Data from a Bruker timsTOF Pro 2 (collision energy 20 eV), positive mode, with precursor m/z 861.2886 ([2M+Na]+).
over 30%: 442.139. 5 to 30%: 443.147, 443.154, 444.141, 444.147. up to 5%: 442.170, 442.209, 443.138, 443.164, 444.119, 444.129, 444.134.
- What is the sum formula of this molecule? C18H24F3N3O3S
- Calculated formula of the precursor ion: C36H48F6N6NaO6S2+
